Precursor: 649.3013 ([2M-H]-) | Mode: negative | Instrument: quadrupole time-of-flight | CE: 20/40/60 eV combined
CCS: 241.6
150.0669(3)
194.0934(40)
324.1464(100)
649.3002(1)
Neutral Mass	325.1539
Formula	C17H19N5O2
Precursor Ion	C34H37N10O4-
Fragments	324.1464 C17H18N5O2-; 194.0934 C9H12N3O2-; 150.0669 C7H8N3O-
Smiles	CC1Cc2c(C(=O)NCc3ccc4[nH]cnc4c3)n[nH]c2C(C)O1
Name	rac-(5R,7S)-N-[(1H-1,3-benzodiazol-5-yl)methyl]-5,7-dimethyl-1H,4H,5H,7H-pyrano[3,4-c]pyrazole-3-carboxamide
